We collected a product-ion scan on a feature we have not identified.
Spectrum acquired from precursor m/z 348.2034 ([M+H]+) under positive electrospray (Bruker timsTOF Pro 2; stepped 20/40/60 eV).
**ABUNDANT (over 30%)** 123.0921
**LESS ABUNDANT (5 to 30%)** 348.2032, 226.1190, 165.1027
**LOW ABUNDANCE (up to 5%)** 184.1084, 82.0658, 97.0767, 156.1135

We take [M+H]+, so the intact neutral weighs 348.2034 - 1.0073 = 347.1961 Da.
Formula: C17H25N5O3, +1.1 ppm, RDBE 8 (one of 22 candidates at 10 ppm).
Can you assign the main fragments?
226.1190 C10H16N3O3+, loss of C7H10N2
184.1084 C8H14N3O2+, loss of C9H12N2O
165.1027 C9H13N2O+, loss of C8H13N3O2
123.0921 C7H11N2+, loss of C10H15N3O3
Bond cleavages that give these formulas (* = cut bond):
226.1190 *CC(=O)N1CC(OCc2nc(CC)no2)C1
184.1084 *N1CC(OCc2nc(CC)no2)C1
165.1027 *C(=O)CC(C)c1c(C)n[nH]c1C
123.0921 *C(C)c1c(C)n[nH]c1C
Verdict: CCc1noc(COC2CN(C(=O)CC(C)c3c(C)n[nH]c3C)C2)n1 (formula C17H25N5O3).
